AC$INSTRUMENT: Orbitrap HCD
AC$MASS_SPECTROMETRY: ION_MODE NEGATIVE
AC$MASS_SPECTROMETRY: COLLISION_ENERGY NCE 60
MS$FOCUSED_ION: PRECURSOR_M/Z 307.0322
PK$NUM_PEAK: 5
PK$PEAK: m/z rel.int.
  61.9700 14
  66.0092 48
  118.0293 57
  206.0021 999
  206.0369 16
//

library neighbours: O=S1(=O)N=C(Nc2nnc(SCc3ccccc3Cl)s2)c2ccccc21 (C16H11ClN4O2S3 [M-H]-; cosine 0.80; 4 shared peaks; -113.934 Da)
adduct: [M-H]-
candidate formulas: C14H10ClF5 (+1.2 ppm), C12H7ClF2N6 (+1.9 ppm), C11H16O6S2 (+2.1 ppm), C12H12N4O2S2 (-2.2 ppm); 47 CHNOPSFCl formulas within 5 ppm
formula: C12H12N4O2S2
groups: sulfonamide; benzene ring
smiles: CCCc1nnc(NC2=NS(=O)(=O)c3ccccc32)s1
